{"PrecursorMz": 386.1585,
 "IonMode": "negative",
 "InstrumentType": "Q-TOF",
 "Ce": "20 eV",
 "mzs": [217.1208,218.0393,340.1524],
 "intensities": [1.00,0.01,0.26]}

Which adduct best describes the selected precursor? [M+HCOO]-
Chemical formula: C16H19N7O2
Formula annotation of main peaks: 340.1524 C16H18N7O2-; 217.1208 C10H13N6-
Structure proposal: Cn1ncc2c(N3CCN(C(=O)NCc4ccco4)CC3)ncnc21
